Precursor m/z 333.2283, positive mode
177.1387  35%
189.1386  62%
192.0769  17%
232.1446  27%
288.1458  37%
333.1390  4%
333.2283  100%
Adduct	[M+H]+
Neutral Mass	332.2212
Formula	C18H28N4O2
Precursor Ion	C18H29N4O2+
Fragments	232.1446 C13H18N3O+; 189.1386 C12H17N2+; 177.1387 C11H17N2+
Smiles	CC1CCN(c2ccc(CNC(=O)N3CCC(O)CC3)cn2)CC1
Instrument	Orbitrap ID-X
Collision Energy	NCE 20%
